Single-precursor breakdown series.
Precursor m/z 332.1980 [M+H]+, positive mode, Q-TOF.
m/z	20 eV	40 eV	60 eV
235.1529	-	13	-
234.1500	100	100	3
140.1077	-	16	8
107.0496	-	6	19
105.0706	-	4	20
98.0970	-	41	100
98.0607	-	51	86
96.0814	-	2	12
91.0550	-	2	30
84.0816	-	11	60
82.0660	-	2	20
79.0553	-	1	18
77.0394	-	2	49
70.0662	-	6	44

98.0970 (C6H12N+) becomes the base peak at high energy, while 234.1500 (C14H20NO2+) holds that role at low energy.
Fragments: 234.1500 C14H20NO2+; 140.1077 C8H14NO+; 107.0496 C7H7O+; 105.0706 C8H9+; 98.0970 C6H12N+; 98.0607 C5H8NO+; 96.0814 C6H10N+; 91.0550 C7H7+
Formula: C18H25N3O3
Smiles: CCc1nnc(CN2CC(COc3ccccc3)OC(C)(C)C2)o1
